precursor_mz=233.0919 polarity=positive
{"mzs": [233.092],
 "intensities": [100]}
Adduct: [M+H]+
Candidate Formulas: C12H12N2O3 (-0.7 ppm), C9H16ClF3O (+1.9 ppm), C8H16F3O2P (+2.7 ppm), C7H13ClN6O (+3.0 ppm), C7H12F4N2O2 (+4.9 ppm); 8 CHNOPSFCl formulas within 5 ppm
Formula: C12H12N2O3
Precursor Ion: C12H13N2O3+
Instrument: Orbitrap ID-X
Collision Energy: 20% (normalized)
